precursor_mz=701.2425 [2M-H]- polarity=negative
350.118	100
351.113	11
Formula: C16H21N3O4S
Fragments: 350.118 C16H20N3O4S-
Instrument: Bruker timsTOF Pro 2
Collision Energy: 20 eV
Ccs: 257.6
